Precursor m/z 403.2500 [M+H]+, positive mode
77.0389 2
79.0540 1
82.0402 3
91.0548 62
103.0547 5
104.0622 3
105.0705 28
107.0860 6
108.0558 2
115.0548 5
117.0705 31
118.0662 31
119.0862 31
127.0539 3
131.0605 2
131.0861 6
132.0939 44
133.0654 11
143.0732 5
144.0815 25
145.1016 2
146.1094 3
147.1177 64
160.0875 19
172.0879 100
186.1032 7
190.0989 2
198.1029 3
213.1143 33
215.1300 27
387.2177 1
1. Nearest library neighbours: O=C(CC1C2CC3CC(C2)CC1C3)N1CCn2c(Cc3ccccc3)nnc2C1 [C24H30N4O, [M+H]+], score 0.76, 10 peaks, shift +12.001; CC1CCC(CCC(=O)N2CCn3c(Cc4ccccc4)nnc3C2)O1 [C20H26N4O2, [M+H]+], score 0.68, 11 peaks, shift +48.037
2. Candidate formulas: C25H30N4O (+1.9 ppm), C23H35N2O2P (-2.2 ppm), C23H40Cl2O (-7.2 ppm); 57 CHNOPSFCl formulas within 10 ppm
3. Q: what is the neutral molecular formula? C25H30N4O
4. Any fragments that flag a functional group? 91.0548 = benzyl/tropylium
5. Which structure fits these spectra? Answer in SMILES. CC(C)(C)c1ccc(CCC(=O)N2CCn3c(Cc4ccccc4)nnc3C2)cc1
6. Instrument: Bruker timsTOF Pro 2
7. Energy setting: 60 eV
8. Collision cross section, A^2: 196.0
